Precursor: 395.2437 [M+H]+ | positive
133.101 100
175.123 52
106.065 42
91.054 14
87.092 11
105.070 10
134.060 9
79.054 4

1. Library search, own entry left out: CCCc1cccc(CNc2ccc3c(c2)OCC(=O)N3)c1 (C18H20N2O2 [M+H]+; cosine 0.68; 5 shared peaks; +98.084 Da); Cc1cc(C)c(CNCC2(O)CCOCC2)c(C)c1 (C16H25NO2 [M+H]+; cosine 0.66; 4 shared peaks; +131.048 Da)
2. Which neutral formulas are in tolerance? C23H30N4O2 (-1.1 ppm), C22H34O6 (+2.2 ppm), C20H39FO2S2 (-2.9 ppm); 23 CHNOPSFCl formulas within 5 ppm
3. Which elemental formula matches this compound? C23H30N4O2
4. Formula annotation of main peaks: 175.123 C11H15N2+; 133.101 C10H13+; 106.065 C7H8N+; 91.054 C7H7+; 87.092 C4H11N2+
5. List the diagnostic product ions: 91.054 = benzyl/tropylium
6. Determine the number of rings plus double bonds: 11
7. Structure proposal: Cc1cc(C)c(CNC(=O)N2CCN(C(C(N)=O)c3ccccc3)CC2)c(C)c1
8. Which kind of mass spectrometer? Orbitrap ID-X
9. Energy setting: NCE 60%
